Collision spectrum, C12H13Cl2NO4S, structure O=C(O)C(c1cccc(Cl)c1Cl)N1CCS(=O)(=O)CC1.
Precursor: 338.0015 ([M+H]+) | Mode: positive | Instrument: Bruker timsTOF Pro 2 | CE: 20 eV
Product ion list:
strong (>30%): 291.997 [C11H12Cl2NO2S+] 338.002 [C12H14Cl2NO4S+] 202.967 [C8H5Cl2O2+]
medium (5-30%): 136.043 [C4H10NO2S+] 174.972 [C7H5Cl2O+]
Collision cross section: 170.5
